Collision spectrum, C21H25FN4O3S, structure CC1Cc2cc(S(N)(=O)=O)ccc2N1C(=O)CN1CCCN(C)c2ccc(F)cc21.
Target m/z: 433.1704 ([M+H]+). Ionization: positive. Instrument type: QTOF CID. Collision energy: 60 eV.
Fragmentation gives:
124.0561|4%
148.0560|2%
150.0629|6%
151.0670|20%
162.0718|3%
163.0677|3%
165.0828|100%
177.0825|4%
178.0897|3%
180.1061|5%
193.1142|2%
